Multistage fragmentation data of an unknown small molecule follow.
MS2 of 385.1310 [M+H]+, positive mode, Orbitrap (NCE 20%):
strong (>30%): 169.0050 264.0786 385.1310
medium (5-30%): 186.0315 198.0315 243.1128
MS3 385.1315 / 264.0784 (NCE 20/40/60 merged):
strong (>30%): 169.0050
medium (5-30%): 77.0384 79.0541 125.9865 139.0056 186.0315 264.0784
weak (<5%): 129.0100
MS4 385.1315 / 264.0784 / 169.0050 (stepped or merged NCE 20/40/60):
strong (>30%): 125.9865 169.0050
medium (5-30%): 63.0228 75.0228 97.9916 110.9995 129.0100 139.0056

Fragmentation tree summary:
C21H22ClN2O3+, minus C7H7NO gives C14H15ClNO2+, minus C6H9N gives C8H6ClO2+
Q: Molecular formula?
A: C21H21ClN2O3
Q: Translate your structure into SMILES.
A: c1cc(Cl)cc(OC)c1C(=O)N1CC2CC(NC(=O)c3ccccc3)C1C2
